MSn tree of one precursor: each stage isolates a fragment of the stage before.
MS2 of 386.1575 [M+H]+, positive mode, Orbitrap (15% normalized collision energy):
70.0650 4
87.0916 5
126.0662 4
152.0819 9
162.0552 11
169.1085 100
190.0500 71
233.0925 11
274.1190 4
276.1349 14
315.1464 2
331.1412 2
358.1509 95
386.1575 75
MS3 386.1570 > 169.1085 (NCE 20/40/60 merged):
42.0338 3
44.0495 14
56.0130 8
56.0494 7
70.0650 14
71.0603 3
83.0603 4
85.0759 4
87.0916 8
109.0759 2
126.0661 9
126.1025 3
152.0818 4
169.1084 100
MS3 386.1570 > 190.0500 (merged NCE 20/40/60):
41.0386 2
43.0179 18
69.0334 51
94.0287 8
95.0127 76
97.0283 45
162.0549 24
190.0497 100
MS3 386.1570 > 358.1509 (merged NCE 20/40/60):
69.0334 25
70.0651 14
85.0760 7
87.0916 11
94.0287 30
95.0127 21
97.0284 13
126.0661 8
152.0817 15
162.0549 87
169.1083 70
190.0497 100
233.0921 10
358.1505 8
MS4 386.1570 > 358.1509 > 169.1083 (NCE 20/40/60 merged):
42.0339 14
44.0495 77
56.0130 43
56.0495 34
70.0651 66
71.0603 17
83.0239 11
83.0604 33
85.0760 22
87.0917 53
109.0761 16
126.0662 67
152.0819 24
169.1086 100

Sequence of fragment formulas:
C17H20N7O4+ -(C7H12N6O)-> C10H8NO3+
C17H20N7O4+ -(N2)-> C17H20N5O4+
{"formula": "C17H19N7O4", "smiles": "C1CN(C(=O)Cc2nc(-c3ccco3)oc2C)CCN1C(=O)Cn1cnnn1"}
